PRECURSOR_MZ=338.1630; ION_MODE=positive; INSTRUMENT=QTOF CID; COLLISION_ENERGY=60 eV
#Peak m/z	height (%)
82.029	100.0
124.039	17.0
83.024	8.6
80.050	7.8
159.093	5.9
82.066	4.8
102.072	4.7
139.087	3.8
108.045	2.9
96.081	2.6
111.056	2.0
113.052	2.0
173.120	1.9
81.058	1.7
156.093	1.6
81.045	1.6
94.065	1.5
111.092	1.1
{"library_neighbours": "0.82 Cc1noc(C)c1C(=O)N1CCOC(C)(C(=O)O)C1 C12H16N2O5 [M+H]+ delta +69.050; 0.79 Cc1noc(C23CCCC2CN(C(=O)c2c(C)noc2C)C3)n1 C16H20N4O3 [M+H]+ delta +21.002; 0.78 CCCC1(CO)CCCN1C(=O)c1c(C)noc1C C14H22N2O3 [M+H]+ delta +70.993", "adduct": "[M+H]+", "candidate_formulas": "C15H20FN5O3 (+2.1 ppm), C13H25FN3O4P (-2.8 ppm), C15H23N5O2S (-4.5 ppm), C15H29ClNO3P (-4.8 ppm), C18H27NOS2 (+6.9 ppm); 38 CHNOPSFCl formulas within 10 ppm", "formula": "C15H20FN5O3", "groups": "amide; pyrrolidine", "smiles": "Cc1nnc(N2CC(F)CC2CN(C)C(=O)c2c(C)noc2C)o1"}
